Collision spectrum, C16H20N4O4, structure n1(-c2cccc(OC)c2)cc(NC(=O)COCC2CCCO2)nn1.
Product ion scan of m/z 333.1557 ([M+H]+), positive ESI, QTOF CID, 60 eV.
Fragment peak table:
tall (over 30%):
134.0605,132.0453,117.0577,107.0500 [C7H7O+],104.0508 [C7H6N+],77.0398 [C6H5+]
medium (5 to 30%):
188.0693,147.0684 [C7H7N4+],147.0561,146.0613,132.0689,121.0665,116.0501,105.0582 [C7H7N+],92.0263,85.0658 [C5H9O+]
Ion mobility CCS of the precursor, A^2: 179.7
